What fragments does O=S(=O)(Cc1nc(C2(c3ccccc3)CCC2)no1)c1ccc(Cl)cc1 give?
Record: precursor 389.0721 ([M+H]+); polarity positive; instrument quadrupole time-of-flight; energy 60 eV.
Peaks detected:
77.039, 16
91.055, 100
103.055, 85
111.001, 13
115.055, 11
116.063, 21
117.060, 7
127.055, 7
128.058, 36
129.071, 36
130.070, 7
131.087, 26
145.077, 9
154.067, 9
156.082, 18
171.093, 6
CCS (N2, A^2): 188.3
